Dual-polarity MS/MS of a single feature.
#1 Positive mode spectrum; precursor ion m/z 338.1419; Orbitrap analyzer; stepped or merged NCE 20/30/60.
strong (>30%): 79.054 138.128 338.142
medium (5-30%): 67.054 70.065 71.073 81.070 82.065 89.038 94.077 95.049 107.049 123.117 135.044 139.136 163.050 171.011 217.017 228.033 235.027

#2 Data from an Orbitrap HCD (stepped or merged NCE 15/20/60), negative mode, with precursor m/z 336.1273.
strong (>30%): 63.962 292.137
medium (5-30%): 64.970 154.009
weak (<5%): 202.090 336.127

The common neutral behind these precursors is 337.1346 from 338.1419 as [M+H]+; 337.1346 from 336.1273 as [M-H]-.
Formula	C17H23NO4S
Fragments	from the [M+H]+ precursor, 138.128 C9H16N+, 107.049 C7H7O+, 81.070 C6H9+, 79.054 C6H7+, 71.073 C4H9N+
Smiles	O=C(O)Cc1cccc(S(=O)(=O)N2CCC(C3CCCC3)C2)c1
